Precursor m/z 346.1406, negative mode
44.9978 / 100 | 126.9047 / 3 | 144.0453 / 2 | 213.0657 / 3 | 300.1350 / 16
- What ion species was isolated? [M+HCOO]-
- Candidate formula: C16H19N3O3
- Which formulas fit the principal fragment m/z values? 300.1350 C16H18N3O3-
- Can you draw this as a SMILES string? COc1cc(CNC(=O)N2CCOCC2)c2ccccc2n1
- Instrument: Orbitrap ID-X
- CE: NCE 15/20/60 merged
